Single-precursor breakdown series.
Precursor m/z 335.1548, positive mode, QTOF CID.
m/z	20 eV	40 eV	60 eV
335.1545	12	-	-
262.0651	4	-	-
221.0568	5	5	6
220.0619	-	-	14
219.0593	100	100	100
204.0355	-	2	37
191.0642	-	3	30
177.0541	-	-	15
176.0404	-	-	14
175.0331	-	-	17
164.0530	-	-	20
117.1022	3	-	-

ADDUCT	[M+H]+
FRAGMENTS	219.0593 C11H11N2OS+; 204.0355 C10H8N2OS+; 191.0642 C10H11N2S+; 176.0404 C9H8N2S+; 175.0331 C9H7N2S+; 164.0530 C9H10NS+
FORMULA	C16H22N4O2S
SMILES	Cc1cc(C)c(C#N)c(SC(C)C(=O)NC(=O)NCC(C)C)n1
